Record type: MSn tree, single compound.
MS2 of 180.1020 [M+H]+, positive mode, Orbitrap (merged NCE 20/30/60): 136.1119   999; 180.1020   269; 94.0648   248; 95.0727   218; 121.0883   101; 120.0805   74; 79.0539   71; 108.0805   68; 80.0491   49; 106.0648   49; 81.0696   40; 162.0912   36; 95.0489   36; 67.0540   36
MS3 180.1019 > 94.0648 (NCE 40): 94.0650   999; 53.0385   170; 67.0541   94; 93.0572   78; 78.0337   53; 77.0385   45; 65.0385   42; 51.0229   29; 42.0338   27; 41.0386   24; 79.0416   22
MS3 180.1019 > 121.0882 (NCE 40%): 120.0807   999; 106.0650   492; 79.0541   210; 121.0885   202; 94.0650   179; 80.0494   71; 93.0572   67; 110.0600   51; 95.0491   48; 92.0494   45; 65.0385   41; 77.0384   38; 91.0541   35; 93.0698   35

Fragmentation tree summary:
C10H14NO2+ -(C4H6O2)-> C6H8N+
C10H14NO2+ -(C2H3O2)-> C8H11N+
FORMULA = C10H13NO2
SMILES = Cc1cc(C(=O)O)c(C)n1C1CC1
